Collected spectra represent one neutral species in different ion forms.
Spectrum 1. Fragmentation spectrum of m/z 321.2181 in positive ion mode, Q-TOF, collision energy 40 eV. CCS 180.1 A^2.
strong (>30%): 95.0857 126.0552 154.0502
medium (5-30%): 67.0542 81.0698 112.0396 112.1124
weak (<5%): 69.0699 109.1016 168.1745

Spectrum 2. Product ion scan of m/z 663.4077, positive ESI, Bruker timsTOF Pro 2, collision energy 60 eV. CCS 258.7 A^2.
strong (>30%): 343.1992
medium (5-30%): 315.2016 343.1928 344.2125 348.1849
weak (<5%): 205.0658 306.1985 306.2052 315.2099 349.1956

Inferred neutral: 320.2108 from 321.2181 as [M+H]+, 320.2092 from 663.4077 as [2M+Na]+
1. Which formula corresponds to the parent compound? C18H28N2O3
2. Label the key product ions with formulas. from the [2M+Na]+ precursor, 343.1992 C18H28N2NaO3+
3. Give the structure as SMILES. CC(C)C1N(C(=O)CCc2cc(OC)no2)CC12CCCCC2
